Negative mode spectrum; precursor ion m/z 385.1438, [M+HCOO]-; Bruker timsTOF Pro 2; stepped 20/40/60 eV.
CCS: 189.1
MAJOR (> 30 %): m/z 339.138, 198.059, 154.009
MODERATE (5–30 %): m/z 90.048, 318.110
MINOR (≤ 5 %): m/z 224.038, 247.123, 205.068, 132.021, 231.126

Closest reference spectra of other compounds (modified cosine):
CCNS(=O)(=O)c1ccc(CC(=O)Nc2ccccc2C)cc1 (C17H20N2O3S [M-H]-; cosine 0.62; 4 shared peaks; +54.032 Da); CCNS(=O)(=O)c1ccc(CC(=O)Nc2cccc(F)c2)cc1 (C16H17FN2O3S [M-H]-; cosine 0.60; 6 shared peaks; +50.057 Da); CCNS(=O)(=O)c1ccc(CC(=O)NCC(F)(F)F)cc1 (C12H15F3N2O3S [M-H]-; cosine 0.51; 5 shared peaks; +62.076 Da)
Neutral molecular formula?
C16H24N2O4S
Precursor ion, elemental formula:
C17H25N2O6S-
What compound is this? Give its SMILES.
COCC1CCC1NC(=O)Cc1ccc(S(=O)(=O)N(C)C)cc1
